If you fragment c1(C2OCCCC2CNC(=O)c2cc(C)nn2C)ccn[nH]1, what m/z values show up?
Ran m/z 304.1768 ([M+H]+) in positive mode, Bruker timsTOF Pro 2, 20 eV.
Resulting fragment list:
123.056 11 C6H7N2O+
135.092 17 C8H11N2+
140.082 3 C6H10N3O+
147.092 5 C9H11N2+
152.083 27 C7H10N3O+
153.103 100 C8H13N2O+
165.103 26 C9H13N2O+
286.165 2
304.179 13 C15H22N5O2+
Collision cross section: 175.6
